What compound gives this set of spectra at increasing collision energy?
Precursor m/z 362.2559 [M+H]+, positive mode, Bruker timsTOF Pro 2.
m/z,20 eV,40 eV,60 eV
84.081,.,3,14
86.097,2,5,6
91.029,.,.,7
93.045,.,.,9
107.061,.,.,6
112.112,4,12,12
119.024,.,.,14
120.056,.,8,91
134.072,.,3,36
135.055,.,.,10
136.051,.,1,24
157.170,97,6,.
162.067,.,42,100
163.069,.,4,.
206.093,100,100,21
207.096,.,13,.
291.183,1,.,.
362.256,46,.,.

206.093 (C10H12N3O2+) rules the low-energy spectrum, and 162.067 (C8H8N3O+) rules the high-energy one.
1. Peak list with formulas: 206.093 C10H12N3O2+, 162.067 C8H8N3O+, 157.170 C9H21N2+, 136.051 C6H6N3O+, 135.055 C7H7N2O+, 134.072 C7H8N3+, 120.056 C6H6N3+, 119.024 C6H3N2O+
2. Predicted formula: C19H31N5O2
3. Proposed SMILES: CCN(CCCN1CCCC1)C(=O)Nc1cccnc1N1CCOCC1
